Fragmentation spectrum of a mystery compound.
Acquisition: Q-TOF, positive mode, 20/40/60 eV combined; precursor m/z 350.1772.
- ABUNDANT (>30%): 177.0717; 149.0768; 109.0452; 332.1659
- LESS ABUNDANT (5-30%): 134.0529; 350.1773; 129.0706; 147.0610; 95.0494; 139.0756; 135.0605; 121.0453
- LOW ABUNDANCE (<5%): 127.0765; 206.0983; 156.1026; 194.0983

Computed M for [M+H]+: 350.1772 - 1.0073 = 349.1699
Candidates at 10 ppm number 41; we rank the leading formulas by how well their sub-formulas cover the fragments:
C19H24FNO4 +2.8 ppm, 99%
C17H21F2N5O -4.3 ppm, 79%
C19H25ClFN3 -6.2 ppm, 77%
C13H25FN5O3P +5.8 ppm, 72%
The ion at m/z 156.1026 discriminates the candidates: C19H24FNO4 gives C8H14NO2+, while C17H21F2N5O offers no subformula.
Most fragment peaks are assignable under C19H24FNO4, so it is kept (+2.8 ppm, RDBE 8).
What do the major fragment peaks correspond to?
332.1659 C19H23FNO3+, loss of water (H2O)
177.0717 C11H10FO+, loss of C8H15NO3
149.0768 C10H10F+, loss of C9H15NO4
147.0610 C10H8F+, loss of C9H17NO4
139.0756 C8H11O2+, loss of C11H14FNO2
135.0605 C9H8F+, loss of C10H17NO4
134.0529 C9H7F+, loss of C10H18NO4
109.0452 C7H6F+, loss of C12H19NO4; fluorobenzyl
95.0494 C6H7O+, loss of C13H18FNO3
Answer: C19H24FNO4, O=C(O)C(CNC(=O)C1(Cc2ccccc2F)CC1)C1CCOCC1
